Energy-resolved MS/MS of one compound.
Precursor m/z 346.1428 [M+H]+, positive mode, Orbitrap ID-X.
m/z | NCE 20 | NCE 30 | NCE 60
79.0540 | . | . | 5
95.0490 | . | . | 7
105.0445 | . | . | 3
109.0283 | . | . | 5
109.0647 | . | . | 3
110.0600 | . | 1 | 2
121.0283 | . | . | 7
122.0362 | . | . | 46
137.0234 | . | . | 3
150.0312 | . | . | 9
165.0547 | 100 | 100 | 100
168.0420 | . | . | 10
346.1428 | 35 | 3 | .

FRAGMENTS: 165.0547 C9H9O3+, 122.0362 C7H6O2+
FORMULA: C22H19NO3
SMILES: COc1cccc(C(=O)Nc2ccc3c(c2)Cc2ccccc2-3)c1OC
